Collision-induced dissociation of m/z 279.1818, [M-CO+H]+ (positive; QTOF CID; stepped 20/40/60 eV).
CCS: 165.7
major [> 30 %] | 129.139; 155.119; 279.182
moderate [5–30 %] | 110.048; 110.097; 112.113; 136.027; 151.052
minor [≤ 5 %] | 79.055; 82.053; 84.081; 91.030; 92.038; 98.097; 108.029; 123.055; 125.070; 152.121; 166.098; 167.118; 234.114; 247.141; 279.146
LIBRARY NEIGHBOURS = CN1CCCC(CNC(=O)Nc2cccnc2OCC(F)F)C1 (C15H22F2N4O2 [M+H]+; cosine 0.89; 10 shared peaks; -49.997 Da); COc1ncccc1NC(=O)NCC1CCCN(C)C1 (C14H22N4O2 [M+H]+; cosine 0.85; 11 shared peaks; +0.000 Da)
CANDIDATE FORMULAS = C15H22N4O3 (+0.8 ppm), C13H27N2O4P (-4.6 ppm), C14H27ClN2O3 (-5.2 ppm), C15H22F4N2 (-8.1 ppm), C11H18N10O (+9.6 ppm); 16 CHNOPSFCl formulas within 10 ppm
FORMULA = C15H22N4O3
PRECURSOR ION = C14H23N4O2+
SMILES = CNC(=O)C12CCOCC1CN(C(=O)CCc1c[nH]cn1)C2
